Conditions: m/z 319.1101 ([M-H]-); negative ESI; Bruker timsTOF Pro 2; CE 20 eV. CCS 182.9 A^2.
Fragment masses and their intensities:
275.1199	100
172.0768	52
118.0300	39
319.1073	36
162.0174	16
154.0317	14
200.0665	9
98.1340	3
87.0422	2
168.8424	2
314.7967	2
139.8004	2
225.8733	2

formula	C16H17FN2O4
smiles	c1cc(F)c(NC(=O)Cc2c(CC)noc2CC)cc1C(=O)O
